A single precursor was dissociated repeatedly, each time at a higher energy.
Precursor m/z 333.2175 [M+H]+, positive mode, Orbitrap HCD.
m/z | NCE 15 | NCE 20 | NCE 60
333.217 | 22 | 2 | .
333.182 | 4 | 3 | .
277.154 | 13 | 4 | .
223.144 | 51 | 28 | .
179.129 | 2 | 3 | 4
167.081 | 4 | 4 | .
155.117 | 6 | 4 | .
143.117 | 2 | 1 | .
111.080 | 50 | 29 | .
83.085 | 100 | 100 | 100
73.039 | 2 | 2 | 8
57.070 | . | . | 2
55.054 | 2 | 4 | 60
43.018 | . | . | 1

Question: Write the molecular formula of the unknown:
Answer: C19H28N2O3
Question: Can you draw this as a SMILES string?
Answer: CC(C)(C)c1ccc(OCC(=O)NNC(=O)C2CCCCC2)cc1
Question: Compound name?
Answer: N'-[2-(4-tert-butylphenoxy)acetyl]cyclohexanecarbohydrazide
